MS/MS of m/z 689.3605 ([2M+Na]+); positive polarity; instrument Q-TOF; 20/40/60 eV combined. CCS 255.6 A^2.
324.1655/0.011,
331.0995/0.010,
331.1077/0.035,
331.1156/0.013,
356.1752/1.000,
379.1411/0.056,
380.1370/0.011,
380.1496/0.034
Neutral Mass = 333.1853
Formula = C18H24FN3O2
Precursor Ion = C36H48F2N6NaO4+
Rdbe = 8
